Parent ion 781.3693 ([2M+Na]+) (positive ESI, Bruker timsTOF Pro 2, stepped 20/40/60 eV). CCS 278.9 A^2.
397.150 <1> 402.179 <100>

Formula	C22H25N3O3
